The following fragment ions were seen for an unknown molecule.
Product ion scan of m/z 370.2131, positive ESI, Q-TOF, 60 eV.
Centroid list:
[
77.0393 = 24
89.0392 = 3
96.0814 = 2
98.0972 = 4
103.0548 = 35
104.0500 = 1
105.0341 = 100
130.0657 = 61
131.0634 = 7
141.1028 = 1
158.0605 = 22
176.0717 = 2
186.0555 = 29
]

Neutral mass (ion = [M+H]+): 370.2131 - 1.0073 = 369.2058 Da.
Formula: C21H27N3O3, +1.6 ppm, RDBE 10 (one of 45 candidates at 10 ppm).
So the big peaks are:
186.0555 C11H8NO2+, loss of C10H20N2O
158.0605 C10H8NO+, loss of C11H20N2O2
130.0657 C9H8N+, loss of C12H20N2O3
105.0341 C7H5O+, loss of C14H23N3O2
98.0972 C6H12N+, loss of C15H16N2O3
77.0393 C6H5+, loss of C15H23N3O3; phenyl
Hence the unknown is Cc1nc(C(=O)N2CCCC(CNC(=O)C(C)C)C2)c(-c2ccccc2)o1, corresponding to C21H27N3O3.
